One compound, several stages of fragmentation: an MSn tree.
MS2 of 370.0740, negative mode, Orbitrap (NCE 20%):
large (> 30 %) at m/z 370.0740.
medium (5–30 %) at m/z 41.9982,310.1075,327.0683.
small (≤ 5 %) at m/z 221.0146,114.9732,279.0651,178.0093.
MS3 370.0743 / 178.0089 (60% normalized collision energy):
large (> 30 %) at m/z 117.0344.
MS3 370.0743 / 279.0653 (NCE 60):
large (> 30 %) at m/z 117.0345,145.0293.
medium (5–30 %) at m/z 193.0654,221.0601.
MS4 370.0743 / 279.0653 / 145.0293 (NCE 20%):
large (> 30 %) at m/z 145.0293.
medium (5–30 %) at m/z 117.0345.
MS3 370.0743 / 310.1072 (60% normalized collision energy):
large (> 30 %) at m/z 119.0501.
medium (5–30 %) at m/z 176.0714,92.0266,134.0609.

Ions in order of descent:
C19H16NO5S-, minus C10H10NO3 gives C9H6O2S-
C19H16NO5S-, minus C2H5NOS gives C17H11O4-, minus C8H6O2 gives C9H5O2-
C19H16NO5S-, minus COS gives C18H16NO4-
Ion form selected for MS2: [M-H]-
Which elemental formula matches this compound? C19H17NO5S
Assigned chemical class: Organic oxygen compounds > Organooxygen compounds > Carbonyl compounds
Putative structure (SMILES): COc1cccc(C(=O)COc2ccc(CC3SC(=O)NC3=O)cc2)c1
